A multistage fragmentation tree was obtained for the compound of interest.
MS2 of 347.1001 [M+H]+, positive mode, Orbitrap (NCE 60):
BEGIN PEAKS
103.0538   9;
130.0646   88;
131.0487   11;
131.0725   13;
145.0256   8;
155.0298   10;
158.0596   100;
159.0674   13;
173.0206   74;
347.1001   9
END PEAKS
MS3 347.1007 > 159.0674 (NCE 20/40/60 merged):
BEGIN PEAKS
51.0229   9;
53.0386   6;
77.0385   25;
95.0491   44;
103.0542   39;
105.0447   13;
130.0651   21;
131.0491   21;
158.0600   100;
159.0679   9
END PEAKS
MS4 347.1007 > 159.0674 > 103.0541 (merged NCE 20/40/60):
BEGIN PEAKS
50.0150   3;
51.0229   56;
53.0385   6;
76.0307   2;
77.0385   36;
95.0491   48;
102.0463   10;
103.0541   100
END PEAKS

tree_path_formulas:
C18H14F3N2O2+ -(C8H5F3NO)-> C10H9NO+
- Proposed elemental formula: C18H13F3N2O2
- Predicted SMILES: O=C(NCc1ccc(-c2ccco2)nc1)c1cccc(C(F)(F)F)c1
